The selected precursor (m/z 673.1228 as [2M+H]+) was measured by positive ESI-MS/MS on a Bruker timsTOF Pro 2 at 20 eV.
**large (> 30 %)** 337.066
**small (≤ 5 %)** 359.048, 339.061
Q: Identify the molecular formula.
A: C15H13FN2O4S
